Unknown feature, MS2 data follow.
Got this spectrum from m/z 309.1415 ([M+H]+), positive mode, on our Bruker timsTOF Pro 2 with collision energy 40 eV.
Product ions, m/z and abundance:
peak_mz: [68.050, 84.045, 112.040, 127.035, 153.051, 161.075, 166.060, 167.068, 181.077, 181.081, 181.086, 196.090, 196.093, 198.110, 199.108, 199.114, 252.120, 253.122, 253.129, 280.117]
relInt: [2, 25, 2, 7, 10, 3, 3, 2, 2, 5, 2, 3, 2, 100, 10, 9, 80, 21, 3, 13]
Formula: C16H18F2N2O2
Smiles: O=C1CC(C(=O)N2CCC(c3cccc(F)c3F)CC2)CN1
